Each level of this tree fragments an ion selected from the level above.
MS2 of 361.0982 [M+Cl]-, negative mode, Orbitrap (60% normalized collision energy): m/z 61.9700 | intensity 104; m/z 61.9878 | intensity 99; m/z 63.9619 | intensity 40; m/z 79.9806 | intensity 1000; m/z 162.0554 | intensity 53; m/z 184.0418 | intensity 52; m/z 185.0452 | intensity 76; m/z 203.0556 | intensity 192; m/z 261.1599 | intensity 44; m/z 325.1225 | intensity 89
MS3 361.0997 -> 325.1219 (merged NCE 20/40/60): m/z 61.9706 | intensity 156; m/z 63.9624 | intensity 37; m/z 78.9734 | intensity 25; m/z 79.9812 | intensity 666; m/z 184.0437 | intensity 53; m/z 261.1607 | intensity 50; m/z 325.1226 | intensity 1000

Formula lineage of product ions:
C15H22ClN2O4S- -(ClH)-> C15H21N2O4S-
Q: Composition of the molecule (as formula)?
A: C15H22N2O4S
Q: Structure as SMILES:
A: Cc1cc(C(=O)NC2CCCOCC2)cc(S(N)(=O)=O)c1C
